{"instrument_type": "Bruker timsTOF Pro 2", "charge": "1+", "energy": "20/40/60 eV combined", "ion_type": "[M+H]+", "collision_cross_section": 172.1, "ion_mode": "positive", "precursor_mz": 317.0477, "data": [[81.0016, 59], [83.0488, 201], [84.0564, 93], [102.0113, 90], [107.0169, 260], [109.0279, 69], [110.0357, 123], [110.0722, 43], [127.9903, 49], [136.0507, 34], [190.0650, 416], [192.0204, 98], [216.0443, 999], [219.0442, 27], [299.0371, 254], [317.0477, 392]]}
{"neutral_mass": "316.0397", "precursor_ion": "C11H14ClN4O3S+", "fragments": "216.0443 C7H10N3O3S+, 190.0650 C6H12N3O2S+, 107.0169 C3H7O2S+", "formula": "C11H13ClN4O3S", "rdbe": "7", "groups": "amide; sulfone; pyrazole; aryl chloride", "smiles": "CS(=O)(=O)CCn1ccc(NC(=O)c2cc(Cl)c[nH]2)n1"}
